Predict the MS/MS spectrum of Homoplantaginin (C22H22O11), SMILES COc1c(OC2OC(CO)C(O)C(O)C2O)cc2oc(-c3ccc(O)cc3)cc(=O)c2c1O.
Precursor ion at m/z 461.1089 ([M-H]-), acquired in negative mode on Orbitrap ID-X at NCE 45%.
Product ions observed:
w, ≤ 5 % | 255.029 [C14H7O5-], 269.044 [C15H9O5-], 299.055 [C16H11O6-], 461.108 [C22H21O11-]
m, 5–30 % | 284.031 [C15H8O6-], 285.039 [C15H9O6-], 297.039 [C16H9O6-], 298.047 [C16H10O6-]
s, > 30 % | 283.023 [C15H7O6-]
